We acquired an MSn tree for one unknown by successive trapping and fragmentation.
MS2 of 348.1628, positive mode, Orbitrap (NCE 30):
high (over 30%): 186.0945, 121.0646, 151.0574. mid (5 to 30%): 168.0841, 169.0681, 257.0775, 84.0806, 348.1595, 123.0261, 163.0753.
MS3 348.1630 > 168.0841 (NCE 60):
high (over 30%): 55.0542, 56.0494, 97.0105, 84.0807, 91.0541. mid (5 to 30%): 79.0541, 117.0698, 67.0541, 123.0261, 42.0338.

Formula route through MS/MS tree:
C19H26NO3S+ -(C10H12O3)-> C9H14NS+
What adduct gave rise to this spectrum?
[M+H]+
Identify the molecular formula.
C19H25NO3S
Top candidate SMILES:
COc1ccc(CCC(=O)NCCC(CCO)c2cccs2)cc1
